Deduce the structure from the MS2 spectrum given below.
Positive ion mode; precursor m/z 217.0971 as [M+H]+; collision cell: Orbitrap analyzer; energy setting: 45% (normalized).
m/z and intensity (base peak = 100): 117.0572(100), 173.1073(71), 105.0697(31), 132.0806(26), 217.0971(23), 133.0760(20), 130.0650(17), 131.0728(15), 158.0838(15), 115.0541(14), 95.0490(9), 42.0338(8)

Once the [M+H]+ adduct is accounted for, M = 217.0971 - 1.0073 = 216.0898 Da.
Within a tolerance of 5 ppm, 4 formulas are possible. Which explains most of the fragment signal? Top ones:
C12H12N2O2 -0.3 ppm, 100%
C9H16ClF3 +2.6 ppm, 0%
C7H13ClN6 +3.7 ppm, 3%
C7H15F3N2S -4.5 ppm, 3%
Peak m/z 173.1073 is consistent with C11H13N2+, a subformula of C12H12N2O2 but not of C7H13ClN6.
The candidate C12H12N2O2 wins on explained fragment intensity; error -0.3 ppm, RDBE 8.
Sub-formulas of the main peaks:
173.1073 C11H13N2+, loss of carbon dioxide (CO2)
158.0838 C10H10N2+, loss of C2H3O2
Cleaved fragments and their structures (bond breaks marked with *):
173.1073 *c1c(C)nn(-c2ccccc2)c1C
On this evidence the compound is 3,5-Dimethyl-1-phenyl-1H-pyrazole-4-carboxylic acid (C12H12N2O2), SMILES Cc1nn(-c2ccccc2)c(C)c1C(=O)O.
